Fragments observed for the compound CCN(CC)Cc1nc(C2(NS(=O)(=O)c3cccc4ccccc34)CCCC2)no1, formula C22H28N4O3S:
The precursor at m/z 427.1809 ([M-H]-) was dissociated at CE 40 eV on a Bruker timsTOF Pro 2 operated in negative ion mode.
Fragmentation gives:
Tall:
154.098
Medium:
127.055 / 191.017
